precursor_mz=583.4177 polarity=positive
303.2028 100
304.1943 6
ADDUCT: [2M+Na]+
NEUTRAL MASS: 280.2151
FORMULA: C16H28N2O2
PRECURSOR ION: C32H56N4NaO4+
RDBE: 4
INSTRUMENT: Bruker timsTOF Pro 2
COLLISION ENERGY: 40 eV
CCS: 243.8
